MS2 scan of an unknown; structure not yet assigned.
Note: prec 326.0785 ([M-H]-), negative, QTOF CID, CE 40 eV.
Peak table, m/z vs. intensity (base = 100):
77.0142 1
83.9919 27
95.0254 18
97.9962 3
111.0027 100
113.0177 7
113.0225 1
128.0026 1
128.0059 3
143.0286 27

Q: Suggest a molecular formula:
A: C14H15F2N3O2S
Q: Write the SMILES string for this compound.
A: COCc1csc(NC(=O)NCCc2cc(F)ccc2F)n1
